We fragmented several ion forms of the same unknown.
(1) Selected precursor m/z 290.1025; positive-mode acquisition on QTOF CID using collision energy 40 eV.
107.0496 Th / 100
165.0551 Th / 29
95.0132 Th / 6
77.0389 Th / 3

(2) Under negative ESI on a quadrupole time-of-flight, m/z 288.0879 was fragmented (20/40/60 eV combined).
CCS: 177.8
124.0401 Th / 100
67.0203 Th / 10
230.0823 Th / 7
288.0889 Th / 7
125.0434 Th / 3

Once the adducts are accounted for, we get 289.0952 from 290.1025 as [M+H]+; 289.0952 from 288.0879 as [M-H]-.
Question: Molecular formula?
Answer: C15H15NO5
Question: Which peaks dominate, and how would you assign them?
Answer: from the [M-H]- precursor, 230.0823 C13H12NO3-; 124.0401 C6H6NO2-; 67.0203 C4H3O-
Question: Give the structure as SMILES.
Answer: CN(Cc1ccc(OCC(=O)O)cc1)C(=O)c1ccco1
